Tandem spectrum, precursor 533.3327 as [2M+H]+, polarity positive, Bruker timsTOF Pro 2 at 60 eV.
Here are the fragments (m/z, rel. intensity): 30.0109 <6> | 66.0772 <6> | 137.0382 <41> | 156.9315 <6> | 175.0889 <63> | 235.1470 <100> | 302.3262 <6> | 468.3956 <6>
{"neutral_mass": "266.1630", "formula": "C14H22N2O3", "fragments": "30.0109 CH2O+", "smiles": "COC(=O)c1cnoc1CN1CCCC1C(C)(C)C"}
